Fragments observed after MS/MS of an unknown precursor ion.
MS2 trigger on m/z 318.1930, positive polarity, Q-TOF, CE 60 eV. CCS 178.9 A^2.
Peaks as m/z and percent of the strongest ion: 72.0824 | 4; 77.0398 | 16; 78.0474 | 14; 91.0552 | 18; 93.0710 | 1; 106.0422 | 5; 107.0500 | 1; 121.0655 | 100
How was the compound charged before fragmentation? [M+H]+. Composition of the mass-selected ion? C16H24N5O2+. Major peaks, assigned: 121.0655 C8H9O+, 91.0552 C7H7+, 78.0474 C6H6+, 77.0398 C6H5+, 72.0824 C4H10N+. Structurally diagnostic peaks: 121.0655 = methoxybenzyl; 91.0552 = benzyl/tropylium; 77.0398 = phenyl. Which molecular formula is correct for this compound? C16H23N5O2. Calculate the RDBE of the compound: 8. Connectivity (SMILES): COc1ccc(CNC(=O)Nc2ccn(CCN(C)C)n2)cc1.
